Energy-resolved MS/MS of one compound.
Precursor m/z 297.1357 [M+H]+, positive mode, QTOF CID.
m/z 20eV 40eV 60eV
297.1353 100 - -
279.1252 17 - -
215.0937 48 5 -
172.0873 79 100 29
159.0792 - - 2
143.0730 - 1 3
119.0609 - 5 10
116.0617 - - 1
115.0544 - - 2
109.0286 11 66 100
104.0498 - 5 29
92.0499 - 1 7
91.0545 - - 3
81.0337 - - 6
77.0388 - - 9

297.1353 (C16H17N4O2+) is most intense at low collision energy but is overtaken by 109.0286 (C6H5O2+) at high collision energy.
Question: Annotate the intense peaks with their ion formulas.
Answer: 279.1252 C16H15N4O+, 215.0937 C11H11N4O+, 172.0873 C10H10N3+, 109.0286 C6H5O2+, 104.0498 C7H6N+
Question: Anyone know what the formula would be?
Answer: C16H16N4O2
Question: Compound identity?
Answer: 3-methyl-N-[2-(3-phenyl-1H-1,2,4-triazol-5-yl)ethyl]furan-2-carboxamide
Question: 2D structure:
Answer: Cc1ccoc1C(=O)NCCc1nc(-c2ccccc2)n[nH]1
